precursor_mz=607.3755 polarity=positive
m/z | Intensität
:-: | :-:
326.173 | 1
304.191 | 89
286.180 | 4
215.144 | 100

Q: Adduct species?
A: [2M+H]+
Q: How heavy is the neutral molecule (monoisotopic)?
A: 303.1834
Q: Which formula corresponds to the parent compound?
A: C18H25NO3
Q: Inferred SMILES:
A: CC1(C)CCC(C)(C)c2cc(C(=O)NCCC(=O)O)ccc21
Q: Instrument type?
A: Bruker timsTOF Pro 2
Q: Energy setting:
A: stepped 20/40/60 eV
Q: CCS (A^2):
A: 252.5
